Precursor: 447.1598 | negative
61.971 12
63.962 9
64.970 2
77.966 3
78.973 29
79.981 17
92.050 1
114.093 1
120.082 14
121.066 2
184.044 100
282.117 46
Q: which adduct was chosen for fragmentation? [M+HCOO]-
Give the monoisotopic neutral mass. 402.1613
Formulas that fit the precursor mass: C21H26N2O4S (+0.7 ppm), C14H32ClN4O3PS (-1.3 ppm), C21H24ClFN4O (-1.7 ppm), C18H30ClF3O2S (+2.2 ppm), C23H27ClO4 (+4.5 ppm); 65 CHNOPSFCl formulas within 5 ppm
Which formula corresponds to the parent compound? C21H26N2O4S
Give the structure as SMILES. Cc1ccc(C)c(S(=O)(=O)NC2CCCC(OC(=O)Nc3ccccc3)C2)c1
Which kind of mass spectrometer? Orbitrap ID-X, MSn scans merged into one pseudo-MS2
Collision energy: NCE 15/20/40/60 merged
